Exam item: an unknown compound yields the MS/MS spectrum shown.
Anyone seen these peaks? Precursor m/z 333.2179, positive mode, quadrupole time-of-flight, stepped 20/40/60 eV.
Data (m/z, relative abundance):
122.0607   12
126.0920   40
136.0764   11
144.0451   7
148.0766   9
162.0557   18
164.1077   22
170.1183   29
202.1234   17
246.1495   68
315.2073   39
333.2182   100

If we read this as [M+H]+, the neutral should be 333.2179 - 1.0073 = 332.2106 Da.
Candidates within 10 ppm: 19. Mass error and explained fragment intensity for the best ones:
C19H28N2O3 +1.9 ppm, 100%
C13H29N6O2P +5.0 ppm, 81%
C12H25FN8O2 +6.5 ppm, 87%
C15H24N8O +10.0 ppm, 68%
Assigned: C19H28N2O3; ppm error +1.9; rings + double bonds 7.
Can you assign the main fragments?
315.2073 C19H27N2O2+, loss of water (H2O)
246.1495 C15H20NO2+, loss of morpholine (C4H9NO)
170.1183 C9H16NO2+, loss of C10H13NO
164.1077 C10H14NO+, loss of C9H15NO2
126.0920 C7H12NO+, loss of C12H17NO2
Substructures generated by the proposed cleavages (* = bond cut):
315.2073 *c1cccc2c1N(C(=O)CCCCN1CCOCC1)CCC2C
246.1495 *CCCCC(=O)N1CCC(C)c2cccc(O)c21
170.1183 *C(=O)CCCCN1CCOCC1
164.1077 *N1CCC(C)c2cccc(O)c21
Answer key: 1-(8-hydroxy-4-methyl-1,2,3,4-tetrahydroquinolin-1-yl)-5-(morpholin-4-yl)pentan-1-one (C19H28N2O3); SMILES CC1CCN(C(=O)CCCCN2CCOCC2)c2c(O)cccc21
